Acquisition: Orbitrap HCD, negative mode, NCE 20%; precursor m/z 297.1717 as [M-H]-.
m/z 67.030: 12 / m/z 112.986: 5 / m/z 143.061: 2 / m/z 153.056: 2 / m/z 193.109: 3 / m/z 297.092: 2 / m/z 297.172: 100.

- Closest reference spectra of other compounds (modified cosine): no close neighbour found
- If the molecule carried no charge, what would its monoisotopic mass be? 298.1794
- Molecular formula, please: C17H22N4O
- In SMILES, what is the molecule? C(=O)(NC1CCN(CCc2ccccc2)CC1)c1ccn[nH]1
